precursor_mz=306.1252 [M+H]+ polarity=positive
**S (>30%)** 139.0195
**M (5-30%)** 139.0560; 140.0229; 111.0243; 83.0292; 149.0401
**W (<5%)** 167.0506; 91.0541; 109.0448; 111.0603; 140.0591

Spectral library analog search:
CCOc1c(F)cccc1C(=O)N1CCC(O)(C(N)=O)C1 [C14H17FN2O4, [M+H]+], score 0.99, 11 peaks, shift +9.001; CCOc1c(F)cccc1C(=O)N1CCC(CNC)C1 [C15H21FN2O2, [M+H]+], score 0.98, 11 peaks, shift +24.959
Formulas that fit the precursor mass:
C16H20NO3P (-0.5 ppm), C15H16FN3O3 (+1.2 ppm), C8H21F2N5OS2 (+7.8 ppm); 42 CHNOPSFCl formulas within 10 ppm
Anyone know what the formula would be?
C15H16FN3O3
PRECURSOR_FORMULA:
C15H17FN3O3+
What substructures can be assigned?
amide; benzene ring; aryl fluoride
Structural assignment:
CCOc1c(F)cccc1C(=O)NCc1nc(C2CC2)no1
State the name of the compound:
N-[(3-cyclopropyl-1,2,4-oxadiazol-5-yl)methyl]-2-ethoxy-3-fluorobenzamide
Instrument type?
Bruker timsTOF Pro 2
Energy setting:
40 eV
CCS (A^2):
168.7
